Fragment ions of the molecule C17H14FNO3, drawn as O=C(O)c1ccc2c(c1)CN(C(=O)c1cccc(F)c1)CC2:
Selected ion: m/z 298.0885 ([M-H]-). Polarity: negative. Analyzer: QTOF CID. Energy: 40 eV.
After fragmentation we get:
130.0664 ... 79; 144.0465 ... 61; 162.0379 ... 100; 164.0508 ... 37; 254.0968 ... 80
